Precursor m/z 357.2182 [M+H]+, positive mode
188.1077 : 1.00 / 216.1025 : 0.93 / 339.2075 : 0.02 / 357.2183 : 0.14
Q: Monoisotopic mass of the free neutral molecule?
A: 356.2100
Q: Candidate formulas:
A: C21H28N2O3 (+2.6 ppm), C16H29ClN6O (+5.0 ppm), C16H34FO5P (-5.2 ppm), C17H34ClFO4 (-5.7 ppm), C21H31ClF2 (+7.5 ppm); 41 CHNOPSFCl formulas within 10 ppm
Q: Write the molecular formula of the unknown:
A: C21H28N2O3
Q: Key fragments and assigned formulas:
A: 216.1025 C13H14NO2+; 188.1077 C12H14NO+
Q: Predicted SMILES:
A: C(C)(C)C(C(=O)N1CCC(O)C12CCCC2)N1Cc2ccccc2C1=O
Q: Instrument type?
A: Bruker timsTOF Pro 2
Q: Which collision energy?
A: 20 eV
Q: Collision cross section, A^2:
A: 186.0
